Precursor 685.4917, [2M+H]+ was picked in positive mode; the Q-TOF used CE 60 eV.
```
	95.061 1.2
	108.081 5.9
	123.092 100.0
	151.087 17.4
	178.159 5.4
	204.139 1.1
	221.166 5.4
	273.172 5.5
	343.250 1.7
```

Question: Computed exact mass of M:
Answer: 342.2420
Question: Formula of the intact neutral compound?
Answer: C20H30N4O
Question: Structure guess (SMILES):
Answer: Cc1c(NC(C)C(C)C)cccc1C(=O)NC(C)(C)c1cnn(C)c1
Question: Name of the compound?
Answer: 2-methyl-N-[2-(1-methyl-1H-pyrazol-4-yl)propan-2-yl]-3-[(3-methylbutan-2-yl)amino]benzamide
